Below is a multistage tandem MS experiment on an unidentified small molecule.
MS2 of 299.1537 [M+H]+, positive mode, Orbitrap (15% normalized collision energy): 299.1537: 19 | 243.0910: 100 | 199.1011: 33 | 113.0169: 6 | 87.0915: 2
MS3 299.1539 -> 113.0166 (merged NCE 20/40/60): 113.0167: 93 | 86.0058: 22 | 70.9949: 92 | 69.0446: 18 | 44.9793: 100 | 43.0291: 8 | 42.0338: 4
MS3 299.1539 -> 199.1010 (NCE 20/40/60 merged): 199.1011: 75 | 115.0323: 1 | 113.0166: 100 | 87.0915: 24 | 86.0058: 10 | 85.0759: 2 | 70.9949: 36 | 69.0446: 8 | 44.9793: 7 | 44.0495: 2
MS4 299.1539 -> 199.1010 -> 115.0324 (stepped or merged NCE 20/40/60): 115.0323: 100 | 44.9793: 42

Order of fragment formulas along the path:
C13H23N4O2S+ -(C9H18N2O2)-> C4H5N2S+
C13H23N4O2S+ -(C5H8O2)-> C8H15N4S+ -(C4H8N2)-> C4H7N2S+
FORMULA	C13H22N4O2S
SMILES	CC(C)(C)OC(=O)N1CCN(Cc2csc(N)n2)CC1
